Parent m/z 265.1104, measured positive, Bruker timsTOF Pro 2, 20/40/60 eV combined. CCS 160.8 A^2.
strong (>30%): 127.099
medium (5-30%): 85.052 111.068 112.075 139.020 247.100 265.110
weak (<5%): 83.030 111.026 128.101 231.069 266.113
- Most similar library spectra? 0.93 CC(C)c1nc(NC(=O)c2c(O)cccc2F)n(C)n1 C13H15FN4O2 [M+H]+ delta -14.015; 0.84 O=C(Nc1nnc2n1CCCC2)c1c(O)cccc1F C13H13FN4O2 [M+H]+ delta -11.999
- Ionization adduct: [M+H]+
- Monoisotopic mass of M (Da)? 264.1023
- State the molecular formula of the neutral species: C12H13FN4O2
- Top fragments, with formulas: 247.100 C12H12FN4O+, 139.020 C7H4FO2+, 127.099 C5H11N4+, 85.052 C2H5N4+
- Assigned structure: c1(NC(=O)c2cc(F)ccc2O)nnc(C(C)C)[nH]1
